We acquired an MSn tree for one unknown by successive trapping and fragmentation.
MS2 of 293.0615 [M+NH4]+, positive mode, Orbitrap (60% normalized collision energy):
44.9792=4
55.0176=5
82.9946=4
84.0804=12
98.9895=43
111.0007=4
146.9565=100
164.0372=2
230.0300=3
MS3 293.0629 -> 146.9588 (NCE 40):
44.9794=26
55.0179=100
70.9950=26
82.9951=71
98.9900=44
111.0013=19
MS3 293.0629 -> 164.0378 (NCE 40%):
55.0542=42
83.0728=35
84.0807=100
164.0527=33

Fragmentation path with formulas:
C10H17N2O4S2+ -(C5H7NOS)-> C5H10NO3S+
What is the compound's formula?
C10H13NO4S2
Structure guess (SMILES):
O=C(O)C1CCCCN1S(=O)(=O)c1cccs1
